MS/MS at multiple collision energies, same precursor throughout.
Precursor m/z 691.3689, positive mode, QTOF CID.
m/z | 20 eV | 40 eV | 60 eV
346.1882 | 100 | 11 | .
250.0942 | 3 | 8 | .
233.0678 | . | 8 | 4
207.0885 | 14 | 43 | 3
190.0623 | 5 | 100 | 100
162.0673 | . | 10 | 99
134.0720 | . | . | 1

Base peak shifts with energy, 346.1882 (C17H24N5O3+) first, then 190.0623 (C9H8N3O2+) at the top of the ramp.
Adduct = [2M+H]+
Formula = C17H23N5O3
Name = 1-[2-(5-cyano-3,4-dimethyl-6-oxo-1,6-dihydropyridazin-1-yl)acetyl]-3-(2-methylcyclohexyl)urea
Smiles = Cc1nn(CC(=O)NC(=O)NC2CCCCC2C)c(=O)c(C#N)c1C
